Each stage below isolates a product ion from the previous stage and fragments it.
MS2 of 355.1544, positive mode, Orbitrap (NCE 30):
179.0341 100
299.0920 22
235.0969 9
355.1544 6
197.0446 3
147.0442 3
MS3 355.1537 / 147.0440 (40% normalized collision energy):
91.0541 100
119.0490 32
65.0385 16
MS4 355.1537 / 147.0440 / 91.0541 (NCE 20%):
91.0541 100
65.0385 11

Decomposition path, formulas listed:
C21H23O5+, minus C12H16O3 gives C9H7O2+, minus C2O2 gives C7H7+
Adduct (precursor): [M+H]+
Determine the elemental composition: C21H22O5
Assigned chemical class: Flavonoids / Flavans
Pathway/superclass/class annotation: Shikimates and Phenylpropanoids > Flavonoids > Flavanones
In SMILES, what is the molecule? COc1cc(O)c(CC=C(C)C)c2c1C(=O)CC(c1ccc(O)cc1)O2
Common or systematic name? Isoxanthohumol(Sophora)
Isolated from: Humulus lupulus, Sophora flavescens, Megaselia flavescens
